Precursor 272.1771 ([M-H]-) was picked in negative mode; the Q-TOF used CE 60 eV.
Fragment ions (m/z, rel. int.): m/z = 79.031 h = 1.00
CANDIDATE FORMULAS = C16H23N3O (+1.0 ppm), C15H28ClNO (-5.7 ppm), C11H23F4N3 (+5.7 ppm), C9H20FN9 (+6.6 ppm); 6 CHNOPSFCl formulas within 10 ppm
FORMULA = C16H23N3O
SMILES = C1CC(NC(=O)c2ccnnc2)CCC12CCCCC2
